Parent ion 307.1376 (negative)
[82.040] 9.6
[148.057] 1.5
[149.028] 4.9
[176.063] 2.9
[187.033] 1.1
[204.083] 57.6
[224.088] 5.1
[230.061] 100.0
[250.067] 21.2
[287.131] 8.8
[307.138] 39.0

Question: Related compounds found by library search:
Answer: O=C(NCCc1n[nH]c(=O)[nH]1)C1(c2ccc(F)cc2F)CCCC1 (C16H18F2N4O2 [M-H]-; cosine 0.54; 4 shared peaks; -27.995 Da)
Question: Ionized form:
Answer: [M-H]-
Question: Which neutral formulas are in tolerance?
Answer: C15H18F2N4O (0.0 ppm), C17H22ClFN2 (-2.2 ppm), C13H24O8 (-7.3 ppm); 30 CHNOPSFCl formulas within 10 ppm
Question: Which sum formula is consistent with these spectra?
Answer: C15H18F2N4O
Question: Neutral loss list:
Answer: FH (hydrogen fluoride) to 287.131
Question: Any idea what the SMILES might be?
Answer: Cn1nncc1C(=O)NC(c1ccc(F)cc1F)C(C)(C)C
Question: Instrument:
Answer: Bruker timsTOF Pro 2
Question: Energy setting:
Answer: 20 eV
Question: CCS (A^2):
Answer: 179.8
